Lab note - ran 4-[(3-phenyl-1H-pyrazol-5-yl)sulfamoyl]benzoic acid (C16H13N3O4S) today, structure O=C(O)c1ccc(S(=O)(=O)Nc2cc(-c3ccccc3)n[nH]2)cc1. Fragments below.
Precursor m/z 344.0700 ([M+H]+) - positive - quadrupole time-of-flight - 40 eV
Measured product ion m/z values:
{77.039, 0.02} (C6H5+)|{84.056, 0.04} (C3H6N3+)|{102.046, 0.03}|{103.055, 0.21}|{117.058, 0.02}|{118.065, 0.05}|{119.061, 0.03}|{122.097, 0.04}|{130.065, 0.14}|{131.062, 0.09}|{146.060, 0.03}|{158.071, 0.09} (C9H8N3+)|{159.079, 1.00}|{175.051, 0.05}|{207.092, 0.03}|{234.102, 0.05}|{250.086, 0.02}|{251.081, 0.02}|{260.082, 0.04}
Ion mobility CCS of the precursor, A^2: 184.8
